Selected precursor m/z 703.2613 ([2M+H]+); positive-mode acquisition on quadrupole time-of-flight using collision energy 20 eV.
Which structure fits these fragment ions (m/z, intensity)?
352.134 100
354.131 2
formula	C16H19ClFN5O
